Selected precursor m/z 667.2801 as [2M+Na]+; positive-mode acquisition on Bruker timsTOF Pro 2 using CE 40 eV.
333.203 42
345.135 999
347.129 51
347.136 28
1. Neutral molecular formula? C17H23ClN2O2
2. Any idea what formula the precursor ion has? C34H46Cl2N4NaO4+
